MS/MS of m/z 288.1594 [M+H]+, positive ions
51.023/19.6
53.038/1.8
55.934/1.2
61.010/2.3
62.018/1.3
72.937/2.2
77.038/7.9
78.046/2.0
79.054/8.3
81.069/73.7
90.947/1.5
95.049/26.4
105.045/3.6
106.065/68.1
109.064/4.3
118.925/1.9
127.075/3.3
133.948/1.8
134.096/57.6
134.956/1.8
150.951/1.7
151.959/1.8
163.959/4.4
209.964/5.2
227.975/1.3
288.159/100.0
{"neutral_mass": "287.1521", "candidate_formulas": "C17H21NO3 (-0.1 ppm), C9H23ClFN5O2 (-1.1 ppm), C12H24F3NOS (-3.3 ppm), C14H22FNO4 (-4.0 ppm), C12H21F4NO2 (+4.5 ppm); 11 CHNOPSFCl formulas within 5 ppm", "formula": "C17H21NO3", "fragments": "134.096 C9H12N+; 106.065 C7H8N+; 95.049 C6H7O+; 81.069 C6H9+; 51.023 C4H3+", "groups": "carboxylic acid, amide, benzene ring", "smiles": "O=C(O)C1CCC(C(=O)N2CCCc3ccccc32)CC1", "instrument": "Orbitrap ID-X, MSn scans merged into one pseudo-MS2", "collision_energy": "stepped or merged NCE 20/40/45/60"}
